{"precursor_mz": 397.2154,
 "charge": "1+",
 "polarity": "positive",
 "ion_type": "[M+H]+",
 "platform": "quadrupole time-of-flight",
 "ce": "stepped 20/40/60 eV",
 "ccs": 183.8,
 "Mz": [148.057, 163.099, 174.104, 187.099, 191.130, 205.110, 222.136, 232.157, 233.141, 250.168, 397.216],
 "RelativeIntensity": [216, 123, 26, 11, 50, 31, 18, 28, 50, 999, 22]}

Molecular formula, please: C21H25FN6O
Please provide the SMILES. CNC(=O)c1nc(C)c(C)c(N2CCC(NCc3cc4c(F)cccc4[nH]3)C2)n1
